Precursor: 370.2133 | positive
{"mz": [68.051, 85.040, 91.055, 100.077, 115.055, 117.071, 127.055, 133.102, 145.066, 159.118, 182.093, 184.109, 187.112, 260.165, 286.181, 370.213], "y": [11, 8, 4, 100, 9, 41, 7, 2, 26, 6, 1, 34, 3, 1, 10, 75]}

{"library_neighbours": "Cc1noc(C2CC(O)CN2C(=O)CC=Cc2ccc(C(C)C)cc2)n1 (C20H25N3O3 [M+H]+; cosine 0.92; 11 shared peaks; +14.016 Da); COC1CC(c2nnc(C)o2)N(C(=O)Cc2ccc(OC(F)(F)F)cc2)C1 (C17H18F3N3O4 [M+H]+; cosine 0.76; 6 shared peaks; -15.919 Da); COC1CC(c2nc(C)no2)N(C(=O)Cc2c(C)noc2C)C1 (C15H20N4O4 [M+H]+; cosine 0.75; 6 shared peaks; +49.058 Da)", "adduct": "[M+H]+", "formula": "C21H27N3O3", "fragments": "286.181 C18H24NO2+; 184.109 C8H14N3O2+; 145.066 C10H9O+; 117.071 C9H9+; 115.055 C9H7+; 100.077 C5H10NO+; 85.040 C3H5N2O+; 68.051 C4H6N+", "groups": "amide; methoxy; benzene ring; pyrrolidine", "smiles": "COC1CC(c2nnc(C)o2)N(C(=O)CC=Cc2ccc(C(C)C)cc2)C1", "instrument": "Bruker timsTOF Pro 2", "collision_energy": "20/40/60 eV combined", "ccs": "194.9"}
